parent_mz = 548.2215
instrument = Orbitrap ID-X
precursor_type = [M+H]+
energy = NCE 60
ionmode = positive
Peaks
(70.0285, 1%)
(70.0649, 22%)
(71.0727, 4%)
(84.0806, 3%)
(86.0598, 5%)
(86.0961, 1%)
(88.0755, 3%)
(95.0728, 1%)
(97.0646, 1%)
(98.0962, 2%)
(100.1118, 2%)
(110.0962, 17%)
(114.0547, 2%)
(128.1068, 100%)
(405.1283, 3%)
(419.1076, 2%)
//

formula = C30H33N3O5S
class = Organoheterocyclic compounds > Benzothiopyrans > 1-benzothiopyrans
groups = amide, tertiary amine, aniline nitrogen, benzene ring, morpholine
smiles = CC1CN(CC(=O)Nc2ccc3c(c2)Cc2cccc(-c4cc(=O)cc(N5CCOCC5)o4)c2S3)CC(C)O1
